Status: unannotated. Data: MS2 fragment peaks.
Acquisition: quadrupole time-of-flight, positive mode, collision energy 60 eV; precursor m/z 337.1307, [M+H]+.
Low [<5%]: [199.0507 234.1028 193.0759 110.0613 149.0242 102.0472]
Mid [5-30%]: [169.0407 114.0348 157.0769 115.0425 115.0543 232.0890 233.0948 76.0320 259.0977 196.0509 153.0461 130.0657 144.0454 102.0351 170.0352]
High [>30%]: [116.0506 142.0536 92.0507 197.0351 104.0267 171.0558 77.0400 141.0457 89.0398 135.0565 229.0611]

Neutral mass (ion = [M+H]+): 337.1307 - 1.0073 = 336.1234 Da.
With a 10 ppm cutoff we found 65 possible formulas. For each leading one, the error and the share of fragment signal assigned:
C11H16N10OS +1.5 ppm, 99%
C9H18FN8O3P +3.2 ppm, 92%
C9H21N8O2PS -3.4 ppm, 91%
C18H16N4O3 +3.5 ppm, 100%
Result: C18H16N4O3 (+3.5 ppm, RDBE 13). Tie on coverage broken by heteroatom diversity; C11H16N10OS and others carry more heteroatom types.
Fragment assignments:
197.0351 C11H5N2O2+, loss of C7H12N2O
171.0558 C10H7N2O+, loss of C8H10N2O2
142.0536 C9H6N2+, loss of C9H11N2O3
141.0457 C9H5N2+, loss of C9H12N2O3
135.0565 C7H7N2O+, loss of C11H10N2O2
92.0507 C6H6N+, loss of C12H11N3O3
77.0400 C6H5+, loss of C12H12N4O3; phenyl
So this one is methyl 5-[(4-methylpyridin-2-yl)carbamoyl]-1-phenyl-1H-pyrazole-3-carboxylate, C18H16N4O3, with SMILES COC(=O)c1cc(C(=O)Nc2cc(C)ccn2)n(-c2ccccc2)n1.
